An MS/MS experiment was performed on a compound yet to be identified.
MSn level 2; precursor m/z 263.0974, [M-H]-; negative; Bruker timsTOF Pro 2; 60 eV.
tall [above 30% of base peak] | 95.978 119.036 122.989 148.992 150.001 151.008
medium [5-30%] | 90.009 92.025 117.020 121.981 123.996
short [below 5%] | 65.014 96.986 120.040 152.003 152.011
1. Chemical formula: C12H16N4OS
2. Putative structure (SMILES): [nH]1c(SC2CCCC(OC)C2)nc2ncncc12
